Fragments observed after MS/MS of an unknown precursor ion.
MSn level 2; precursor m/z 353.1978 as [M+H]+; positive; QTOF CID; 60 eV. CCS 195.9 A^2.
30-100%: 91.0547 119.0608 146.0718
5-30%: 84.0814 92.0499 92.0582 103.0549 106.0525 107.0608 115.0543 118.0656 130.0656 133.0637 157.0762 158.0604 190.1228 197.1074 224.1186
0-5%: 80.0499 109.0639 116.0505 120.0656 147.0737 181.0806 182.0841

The [M+H]+ assignment implies a neutral mass of 353.1978 - 1.0073 = 352.1905 Da.
Got 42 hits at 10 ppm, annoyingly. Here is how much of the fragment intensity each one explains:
C13H24N10S -0.3 ppm, 86%
C20H24N4O2 +1.7 ppm, 97%
C13H21FN10O +6.1 ppm, 96%
C17H28N4O2S -7.9 ppm, 90%
C16H20N10 +9.3 ppm, 92%
Tied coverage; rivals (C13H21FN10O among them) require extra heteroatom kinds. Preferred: C20H24N4O2, +1.7 ppm, RDBE 11.
Fragment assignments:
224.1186 C14H14N3+, loss of C6H11NO2
197.1074 C13H13N2+, loss of C7H12N2O2
190.1228 C12H16NO+, loss of C8H9N3O
146.0718 C8H8N3+, loss of C12H17NO2
130.0656 C9H8N+, loss of C11H17N3O2
119.0608 C7H7N2+, loss of C13H18N2O2
103.0549 C8H7+, loss of C12H18N4O2
92.0499 C6H6N+, loss of C14H19N3O2
91.0547 C7H7+, loss of C13H18N4O2; benzyl/tropylium
Here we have N-(2-cyclopropylpyrimidin-5-yl)-2-(4-hydroxypiperidin-1-yl)-2-phenylacetamide, C20H24N4O2, whose SMILES is O=C(Nc1cnc(C2CC2)nc1)C(c1ccccc1)N1CCC(O)CC1.
